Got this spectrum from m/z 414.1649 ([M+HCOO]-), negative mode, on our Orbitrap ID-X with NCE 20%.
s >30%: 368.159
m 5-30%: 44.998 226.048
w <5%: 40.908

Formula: C18H22F3N3O2. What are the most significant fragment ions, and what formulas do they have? 368.159 C18H21F3N3O2-, 226.048 C11H7F3NO-. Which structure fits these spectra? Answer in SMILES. N1CCC(CCC(=O)NC2CC(=O)N(c3cccc(C(F)(F)F)c3)C2)C1.
